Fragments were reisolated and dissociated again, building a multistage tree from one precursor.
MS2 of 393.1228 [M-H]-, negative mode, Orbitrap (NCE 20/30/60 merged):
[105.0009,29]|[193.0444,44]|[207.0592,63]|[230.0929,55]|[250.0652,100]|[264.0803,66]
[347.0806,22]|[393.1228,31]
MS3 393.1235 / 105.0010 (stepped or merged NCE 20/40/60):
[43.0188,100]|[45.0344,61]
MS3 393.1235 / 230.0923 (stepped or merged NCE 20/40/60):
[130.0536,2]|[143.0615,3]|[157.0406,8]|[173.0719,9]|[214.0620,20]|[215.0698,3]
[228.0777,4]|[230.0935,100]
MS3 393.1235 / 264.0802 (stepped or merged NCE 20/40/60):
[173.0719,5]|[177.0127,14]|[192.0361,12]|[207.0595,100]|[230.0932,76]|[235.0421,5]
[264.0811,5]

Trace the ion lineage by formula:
C17H21N4O5S-, minus C5H7NO3 gives C12H14N3O2S-
From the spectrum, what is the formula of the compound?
C17H22N4O5S
SMILES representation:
CCOC(=O)CNC(=O)CSc1c(CC)cnc2c1c(=O)n(C)c(=O)n2C
